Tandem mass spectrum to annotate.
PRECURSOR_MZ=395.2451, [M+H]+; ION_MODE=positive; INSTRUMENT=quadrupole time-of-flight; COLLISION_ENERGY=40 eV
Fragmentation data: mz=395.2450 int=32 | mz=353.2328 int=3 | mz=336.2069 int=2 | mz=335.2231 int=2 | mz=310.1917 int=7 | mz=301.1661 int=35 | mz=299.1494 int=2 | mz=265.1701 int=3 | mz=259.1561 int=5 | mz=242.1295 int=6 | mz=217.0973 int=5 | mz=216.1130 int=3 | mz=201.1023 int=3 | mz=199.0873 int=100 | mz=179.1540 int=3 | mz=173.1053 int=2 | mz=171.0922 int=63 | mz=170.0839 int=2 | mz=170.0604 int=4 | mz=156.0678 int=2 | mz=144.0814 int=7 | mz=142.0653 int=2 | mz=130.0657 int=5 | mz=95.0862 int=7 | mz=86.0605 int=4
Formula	C23H30N4O2
Smiles	CC(=O)N1CCN(C(=O)c2cc(N(C)C)nc3ccccc23)CC12CCCCC2
Name	1-{4-[2-(dimethylamino)quinoline-4-carbonyl]-1,4-diazaspiro[5.5]undecan-1-yl}ethan-1-one
